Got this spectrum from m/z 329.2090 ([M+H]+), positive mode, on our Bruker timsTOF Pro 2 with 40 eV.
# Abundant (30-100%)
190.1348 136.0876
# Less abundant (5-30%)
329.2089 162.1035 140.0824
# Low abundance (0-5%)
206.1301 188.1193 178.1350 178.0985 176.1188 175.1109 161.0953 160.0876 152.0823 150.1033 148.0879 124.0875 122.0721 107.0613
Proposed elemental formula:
C17H24N6O
What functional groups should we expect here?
alcohol, aniline nitrogen, piperidine, pyrimidine
Compound:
(4-{[1-(6-ethylpyrimidin-4-yl)piperidin-4-yl]amino}-6-methylpyrimidin-2-yl)methanol
Report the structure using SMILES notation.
CCc1cc(N2CCC(Nc3cc(C)nc(CO)n3)CC2)ncn1
